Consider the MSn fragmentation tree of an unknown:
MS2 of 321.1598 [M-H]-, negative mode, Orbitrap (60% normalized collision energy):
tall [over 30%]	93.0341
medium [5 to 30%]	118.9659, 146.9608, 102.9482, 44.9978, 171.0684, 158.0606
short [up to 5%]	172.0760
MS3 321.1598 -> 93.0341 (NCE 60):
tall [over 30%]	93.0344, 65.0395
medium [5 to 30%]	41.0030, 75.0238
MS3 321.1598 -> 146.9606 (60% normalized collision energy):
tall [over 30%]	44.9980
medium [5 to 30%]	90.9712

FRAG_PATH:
C20H21N2O2- -(C14H16N2O)-> C6H5O-
- What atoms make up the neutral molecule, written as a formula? C20H22N2O2
- Any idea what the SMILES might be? Cc1ccc2[nH]c(CNCCCOc3ccccc3)cc(=O)c2c1
